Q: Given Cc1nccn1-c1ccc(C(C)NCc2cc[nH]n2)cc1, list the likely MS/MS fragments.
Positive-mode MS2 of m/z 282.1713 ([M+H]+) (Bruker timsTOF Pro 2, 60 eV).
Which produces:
major (> 30 %):
91.055 / 117.058 / 118.065 / 144.081 / 185.108 / 186.104
moderate (5–30 %):
81.045 / 104.050 / 105.058 / 115.054 / 117.071 / 127.054 / 143.074 / 157.076 / 158.085
CCS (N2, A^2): 164.6
